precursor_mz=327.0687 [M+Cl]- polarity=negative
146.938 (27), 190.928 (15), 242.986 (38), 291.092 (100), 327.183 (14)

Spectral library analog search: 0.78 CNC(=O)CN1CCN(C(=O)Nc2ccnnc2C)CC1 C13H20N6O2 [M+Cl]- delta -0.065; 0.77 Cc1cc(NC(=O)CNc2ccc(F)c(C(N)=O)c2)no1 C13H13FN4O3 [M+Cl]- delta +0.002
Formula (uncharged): C13H16N4O2S
Precursor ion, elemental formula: C13H16ClN4O2S-
Which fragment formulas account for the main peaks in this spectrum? 291.092 C13H15N4O2S-
MS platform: Orbitrap ID-X
CE: NCE 20%
